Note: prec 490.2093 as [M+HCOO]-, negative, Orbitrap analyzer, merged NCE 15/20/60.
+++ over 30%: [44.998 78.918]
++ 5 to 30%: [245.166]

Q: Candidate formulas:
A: C25H27N5O3 (-0.7 ppm), C15H36N5O6PS (-2.9 ppm), C23H32N3O4P (-4.4 ppm); 61 CHNOPSFCl formulas within 5 ppm
Q: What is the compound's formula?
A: C25H27N5O3
Q: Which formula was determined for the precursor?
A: C26H28N5O5-
Q: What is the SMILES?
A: CCOc1ccc(CC(=O)NCCn2ncc3c(=O)n(Cc4ccccc4C)cnc32)cc1
